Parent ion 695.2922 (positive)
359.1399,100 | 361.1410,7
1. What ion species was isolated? [2M+Na]+
2. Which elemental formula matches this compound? C17H24N2O3S
3. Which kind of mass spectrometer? Bruker timsTOF Pro 2
4. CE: 20/40/60 eV combined
5. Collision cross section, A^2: 264.4
